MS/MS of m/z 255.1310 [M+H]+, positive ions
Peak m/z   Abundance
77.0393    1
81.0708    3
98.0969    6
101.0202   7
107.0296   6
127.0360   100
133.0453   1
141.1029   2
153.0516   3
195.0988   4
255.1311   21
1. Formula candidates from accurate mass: C13H16F2N2O (+2.6 ppm), C12H21ClF2O (-4.6 ppm), C16H15FN2 (+7.1 ppm); 15 CHNOPSFCl formulas within 10 ppm
2. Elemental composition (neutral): C13H16F2N2O
3. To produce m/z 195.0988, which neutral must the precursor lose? CH4N2O
4. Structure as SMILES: NC(=O)NCC1(c2ccc(F)cc2F)CCCC1
5. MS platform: Bruker timsTOF Pro 2
6. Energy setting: stepped 20/40/60 eV
7. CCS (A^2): 157.8
